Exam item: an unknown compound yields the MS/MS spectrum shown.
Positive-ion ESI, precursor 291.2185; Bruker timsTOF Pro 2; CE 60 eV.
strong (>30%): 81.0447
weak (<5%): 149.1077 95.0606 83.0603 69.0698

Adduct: [M+H]+
Formula: C16H26N4O
Smiles: CC(C)C1C(=O)NCCN1Cc1ccn(C2CCCC2)n1
